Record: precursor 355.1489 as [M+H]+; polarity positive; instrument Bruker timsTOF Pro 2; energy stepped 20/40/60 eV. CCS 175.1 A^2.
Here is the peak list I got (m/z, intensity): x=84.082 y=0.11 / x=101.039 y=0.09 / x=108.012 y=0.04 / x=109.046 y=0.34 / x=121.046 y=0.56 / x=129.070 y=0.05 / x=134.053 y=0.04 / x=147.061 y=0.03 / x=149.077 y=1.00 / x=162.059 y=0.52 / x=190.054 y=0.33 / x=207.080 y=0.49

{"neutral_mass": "354.1413", "precursor_ion": "C17H24FN2O3S+", "fragments": "190.054 C7H12NO3S+, 162.059 C6H12NO2S+, 149.077 C10H10F+, 121.046 C8H6F+, 109.046 C7H6F+", "formula": "C17H23FN2O3S", "groups": "amide; sulfonamide; benzene ring; piperidine; aryl fluoride", "smiles": "CS(=O)(=O)N1CCCC(C(=O)NC2(c3ccc(F)cc3)CCC2)C1"}
